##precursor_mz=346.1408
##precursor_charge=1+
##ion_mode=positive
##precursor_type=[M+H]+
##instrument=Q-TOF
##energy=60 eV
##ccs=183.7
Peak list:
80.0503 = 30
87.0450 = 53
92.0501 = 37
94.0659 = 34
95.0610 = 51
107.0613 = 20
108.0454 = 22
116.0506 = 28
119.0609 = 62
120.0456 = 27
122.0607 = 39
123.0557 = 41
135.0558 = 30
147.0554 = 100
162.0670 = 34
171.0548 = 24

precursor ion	C17H20N3O5+
fragments	147.0554 C8H7N2O+; 123.0557 C6H7N2O+; 122.0607 C7H8NO+; 95.0610 C5H7N2+; 87.0450 C4H7O2+
formula	C17H19N3O5
smiles	O=C(Nc1ccc(OCc2noc(C3CC3)n2)cc1)C1COCCO1
